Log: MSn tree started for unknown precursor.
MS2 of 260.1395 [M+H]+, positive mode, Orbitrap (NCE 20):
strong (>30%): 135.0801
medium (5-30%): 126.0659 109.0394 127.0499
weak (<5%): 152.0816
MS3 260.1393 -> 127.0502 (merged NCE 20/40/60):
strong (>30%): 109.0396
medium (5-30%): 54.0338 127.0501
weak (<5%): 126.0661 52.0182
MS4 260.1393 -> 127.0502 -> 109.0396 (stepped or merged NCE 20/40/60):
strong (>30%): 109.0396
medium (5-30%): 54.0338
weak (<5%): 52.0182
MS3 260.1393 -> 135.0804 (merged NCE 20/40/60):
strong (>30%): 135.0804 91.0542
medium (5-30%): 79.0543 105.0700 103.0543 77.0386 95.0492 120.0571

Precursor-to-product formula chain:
C14H18N3O2+ -(C5H7N3O)-> C9H11O+
Q: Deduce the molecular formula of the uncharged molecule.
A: C14H17N3O2
Q: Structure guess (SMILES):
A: COc1ccc(C(C)NC(=O)c2ccn(C)n2)cc1
